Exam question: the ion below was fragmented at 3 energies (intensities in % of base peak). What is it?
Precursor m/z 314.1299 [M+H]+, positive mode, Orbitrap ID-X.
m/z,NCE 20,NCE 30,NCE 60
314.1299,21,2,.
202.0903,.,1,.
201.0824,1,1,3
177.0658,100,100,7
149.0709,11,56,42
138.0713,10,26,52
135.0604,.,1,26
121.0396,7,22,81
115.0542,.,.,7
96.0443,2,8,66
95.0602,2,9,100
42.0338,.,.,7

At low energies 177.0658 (C9H9N2O2+) dominates the spectrum; 95.0602 (C5H7N2+) does so at high energies.
FRAGMENTS: 177.0658 C9H9N2O2+; 149.0709 C8H9N2O+; 138.0713 C8H9FN+; 135.0604 C9H8F+; 121.0396 C6H5N2O+; 96.0443 C5H6NO+; 95.0602 C5H7N2+
FORMULA: C17H16FN3O2
SMILES: CN1C(=O)CC(C(=O)Nc2ccncc2)C1c1ccc(F)cc1
